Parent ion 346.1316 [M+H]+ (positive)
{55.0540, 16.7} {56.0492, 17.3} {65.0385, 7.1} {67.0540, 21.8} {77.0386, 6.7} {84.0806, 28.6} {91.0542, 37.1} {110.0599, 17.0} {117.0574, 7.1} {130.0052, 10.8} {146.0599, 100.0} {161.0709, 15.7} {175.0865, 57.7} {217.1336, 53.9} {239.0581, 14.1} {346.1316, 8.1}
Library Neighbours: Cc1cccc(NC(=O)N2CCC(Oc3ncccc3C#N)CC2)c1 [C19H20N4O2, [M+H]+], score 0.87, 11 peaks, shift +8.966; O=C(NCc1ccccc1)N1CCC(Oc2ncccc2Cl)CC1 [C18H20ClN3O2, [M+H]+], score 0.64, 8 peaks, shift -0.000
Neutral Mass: 345.1244
Candidate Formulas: C18H20ClN3O2 (-0.2 ppm), C13H20ClF4N3O (+3.5 ppm), C12H24FNO7S (-4.1 ppm); 28 CHNOPSFCl formulas within 5 ppm
Formula: C18H20ClN3O2
Fragments: 217.1336 C13H17N2O+, 175.0865 C10H11N2O+, 146.0599 C9H8NO+, 110.0599 C6H8NO+, 91.0542 C7H7+, 84.0806 C5H10N+, 67.0540 C5H7+, 56.0492 C3H6N+
Diagnostic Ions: 84.0806 = tetrahydropyridinium (piperidine type)
Smiles: Cc1cccc(NC(=O)N2CCC(Oc3ccc(Cl)cn3)CC2)c1
Instrument: Orbitrap ID-X, MSn scans merged into one pseudo-MS2
Collision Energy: stepped or merged NCE 15/20/40/60
